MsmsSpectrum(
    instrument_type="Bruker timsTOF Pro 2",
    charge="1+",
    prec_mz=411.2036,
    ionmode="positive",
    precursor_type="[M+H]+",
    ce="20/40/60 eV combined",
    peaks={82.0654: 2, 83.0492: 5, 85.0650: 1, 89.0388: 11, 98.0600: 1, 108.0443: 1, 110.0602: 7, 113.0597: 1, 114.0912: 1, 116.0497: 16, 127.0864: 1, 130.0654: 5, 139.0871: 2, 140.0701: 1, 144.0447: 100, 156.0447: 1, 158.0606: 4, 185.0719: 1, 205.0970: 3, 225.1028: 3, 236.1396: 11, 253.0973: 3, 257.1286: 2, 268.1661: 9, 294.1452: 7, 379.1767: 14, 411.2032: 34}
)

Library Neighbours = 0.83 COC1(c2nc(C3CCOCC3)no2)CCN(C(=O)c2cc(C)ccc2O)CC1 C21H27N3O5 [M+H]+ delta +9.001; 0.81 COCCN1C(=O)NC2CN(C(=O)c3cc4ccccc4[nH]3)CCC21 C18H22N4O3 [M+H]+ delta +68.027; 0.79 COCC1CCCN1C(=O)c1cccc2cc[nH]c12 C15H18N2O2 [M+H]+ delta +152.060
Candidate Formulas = C22H26N4O4 (+2.2 ppm), C18H34O8S (-2.7 ppm), C12H24F2N10O4 (+3.2 ppm), C22H31FO4S (+8.8 ppm); 106 CHNOPSFCl formulas within 10 ppm
Formula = C22H26N4O4
Smiles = COC1(c2nc(C3CCOCC3)no2)CCN(C(=O)c2cc3ccccc3[nH]2)CC1
